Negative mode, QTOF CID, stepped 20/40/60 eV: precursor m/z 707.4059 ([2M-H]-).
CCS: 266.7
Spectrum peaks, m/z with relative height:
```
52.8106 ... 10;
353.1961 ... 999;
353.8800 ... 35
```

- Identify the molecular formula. C20H26N4O2
- What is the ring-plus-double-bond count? 10
